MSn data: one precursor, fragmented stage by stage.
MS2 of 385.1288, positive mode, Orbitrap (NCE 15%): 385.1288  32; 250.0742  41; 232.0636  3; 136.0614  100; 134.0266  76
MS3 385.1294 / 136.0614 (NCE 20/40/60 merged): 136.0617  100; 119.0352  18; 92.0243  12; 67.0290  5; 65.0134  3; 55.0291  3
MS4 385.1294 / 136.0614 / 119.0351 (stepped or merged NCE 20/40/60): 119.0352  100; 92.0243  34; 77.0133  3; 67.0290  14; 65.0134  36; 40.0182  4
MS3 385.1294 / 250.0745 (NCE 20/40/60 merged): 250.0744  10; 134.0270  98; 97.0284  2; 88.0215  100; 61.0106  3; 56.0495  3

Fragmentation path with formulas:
C14H21N6O5S+, minus C9H15NO5S gives C5H6N5+, minus H3N gives C5H3N4+
C14H21N6O5S+, minus C5H5N5 gives C9H16NO5S+
- Note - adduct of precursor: [M+H]+
- What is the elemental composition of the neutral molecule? C14H20N6O5S
- Class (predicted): 5-deoxy-5-thionucleosides
- Proposed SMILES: Nc1ncnc2c1ncn2C1OC(CSCCC(N)C(=O)O)C(O)C1O
- Molecule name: S-adenosylhomocysteine
